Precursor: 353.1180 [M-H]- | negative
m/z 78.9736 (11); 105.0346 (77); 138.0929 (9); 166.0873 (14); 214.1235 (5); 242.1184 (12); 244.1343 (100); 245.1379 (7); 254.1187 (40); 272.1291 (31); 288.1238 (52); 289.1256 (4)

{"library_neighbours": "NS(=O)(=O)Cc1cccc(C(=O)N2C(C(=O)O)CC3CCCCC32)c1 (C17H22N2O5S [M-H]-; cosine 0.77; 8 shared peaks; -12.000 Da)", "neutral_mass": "354.1249", "candidate_formulas": "C10H21F3N2O8 (+0.8 ppm), C16H22N2O5S (+0.9 ppm), C17H24ClN2O2P (-3.2 ppm), C15H25F2O3PS (+6.4 ppm), C20H22N2S2 (+8.0 ppm); 91 CHNOPSFCl formulas within 10 ppm", "formula": "C16H22N2O5S", "smiles": "O=S(N)(=O)Cc1cccc(C(=O)N2CCCCC2CCC(=O)O)c1", "name": "3-{1-[3-(sulfamoylmethyl)benzoyl]piperidin-2-yl}propanoic acid", "instrument": "Bruker timsTOF Pro 2", "collision_energy": "40 eV", "ccs": "177.0"}
